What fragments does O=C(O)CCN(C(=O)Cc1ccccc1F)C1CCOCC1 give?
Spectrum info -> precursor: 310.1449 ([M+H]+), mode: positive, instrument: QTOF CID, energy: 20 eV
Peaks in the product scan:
m/z 85.0656,3%; 90.0557,8%; 102.0557,5%; 109.0456,23%; 114.0922,32%; 156.1027,7%; 166.0674,10%; 168.0829,8%; 174.1133,100%; 208.0777,70%; 226.0885,38%; 250.1246,9%; 292.1359,37%; 310.1460,20%
